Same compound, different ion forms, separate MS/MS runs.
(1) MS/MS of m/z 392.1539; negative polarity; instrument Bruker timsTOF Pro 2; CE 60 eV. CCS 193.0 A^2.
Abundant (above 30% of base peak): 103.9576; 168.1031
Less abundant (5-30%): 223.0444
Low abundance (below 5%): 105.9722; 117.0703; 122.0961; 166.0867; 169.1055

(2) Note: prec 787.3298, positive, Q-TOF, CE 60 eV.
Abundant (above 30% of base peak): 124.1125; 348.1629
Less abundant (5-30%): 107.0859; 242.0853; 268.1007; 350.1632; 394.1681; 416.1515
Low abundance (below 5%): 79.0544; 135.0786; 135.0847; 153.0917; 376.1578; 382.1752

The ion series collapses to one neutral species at 393.1612 from 392.1539 as [M-H]-, 393.1613 from 787.3298 as [2M+H]+.
formula	C20H27NO5S
fragments	from the [M-H]- precursor, 223.0444 C11H11O3S-; 168.1031 C9H14NO2-; 103.9576 C2O3S-
smiles	O=C(O)C1CC2CCCCC2N1C(=O)CS(=O)(=O)CCCc1ccccc1
name	1-[2-(3-phenylpropanesulfonyl)acetyl]-octahydro-1H-indole-2-carboxylic acid
